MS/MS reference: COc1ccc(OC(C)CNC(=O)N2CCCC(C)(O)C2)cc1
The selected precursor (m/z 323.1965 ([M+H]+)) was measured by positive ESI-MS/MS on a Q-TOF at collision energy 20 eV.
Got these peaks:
tall: [98.097 [C6H12N+], 181.134 [C10H17N2O+], 199.144 [C10H19N2O2+], 323.197 [C17H27N2O4+], 305.187 [C17H25N2O3+]]
medium: [142.087 [C7H12NO2+], 124.076 [C7H10NO+], 116.107 [C6H14NO+], 182.118 [C10H16NO2+]]
